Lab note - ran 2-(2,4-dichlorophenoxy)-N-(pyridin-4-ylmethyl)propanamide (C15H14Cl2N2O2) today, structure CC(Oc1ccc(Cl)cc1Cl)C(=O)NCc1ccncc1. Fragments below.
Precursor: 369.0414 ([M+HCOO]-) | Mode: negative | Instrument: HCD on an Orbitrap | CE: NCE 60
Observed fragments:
LARGE (30-100%) | 160.9556
MEDIUM (5-30%) | 44.9976, 124.9792
